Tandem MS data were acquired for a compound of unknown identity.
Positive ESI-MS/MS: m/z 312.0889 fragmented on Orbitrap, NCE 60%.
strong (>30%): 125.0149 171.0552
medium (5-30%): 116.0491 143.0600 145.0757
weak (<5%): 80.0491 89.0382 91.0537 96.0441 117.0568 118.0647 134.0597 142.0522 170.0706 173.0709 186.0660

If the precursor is [M+H]+, then M = 312.0889 - 1.0073 = 311.0816 Da.
28 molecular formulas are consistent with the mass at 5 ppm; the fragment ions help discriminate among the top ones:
C7H12ClF2N9O -1.7 ppm, 100%
C10H11ClFN9 +2.0 ppm, 99%
C16H14N3O2P -2.4 ppm, 100%
C17H14ClN3O -2.9 ppm, 100%
Product-ion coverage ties C17H14ClN3O with C16H14N3O2P; formula assigned as C17H14ClN3O (-2.9 ppm, RDBE 12).
MS2 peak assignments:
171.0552 C10H7N2O+, loss of C7H8ClN
145.0757 C9H9N2+, loss of C8H6ClNO
143.0600 C9H7N2+, loss of C8H8ClNO
134.0597 C8H8NO+, loss of C9H7ClN2
125.0149 C7H6Cl+, loss of C10H9N3O; chlorobenzyl
118.0647 C8H8N+, loss of C9H7ClN2O
116.0491 C8H6N+, loss of C9H9ClN2O
Substructure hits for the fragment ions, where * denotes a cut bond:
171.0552 *C(=O)c1cccn1-c1cccnc1
145.0757 *c1cccn1-c1cccnc1
143.0600 *c1cccn1-c1cccnc1
134.0597 *C(=O)NCc1cccc(*)c1
Top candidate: N-[(3-CHLOROPHENYL)METHYL]-1-(PYRIDIN-3-YL)-1H-PYRROLE-2-CARBOXAMIDE, C17H14ClN3O, SMILES c1ccn(-c2cccnc2)c1C(=O)NCc1cccc(Cl)c1
